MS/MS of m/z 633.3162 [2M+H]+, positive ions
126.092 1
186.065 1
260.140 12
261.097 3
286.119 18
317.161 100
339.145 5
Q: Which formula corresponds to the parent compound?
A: C16H20N4O3
Q: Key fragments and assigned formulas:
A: 317.161 C16H21N4O3+, 286.119 C15H16N3O3+, 260.140 C14H18N3O2+
Q: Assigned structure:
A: CCC(C)c1cc(C(=O)Nc2cccc(NC(=O)NC)c2)on1
Q: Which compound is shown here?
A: 3-(butan-2-yl)-N-{3-[(methylcarbamoyl)amino]phenyl}-1,2-oxazole-5-carboxamide
Q: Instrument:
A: Bruker timsTOF Pro 2
Q: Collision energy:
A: 40 eV
Q: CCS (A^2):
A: 256.3
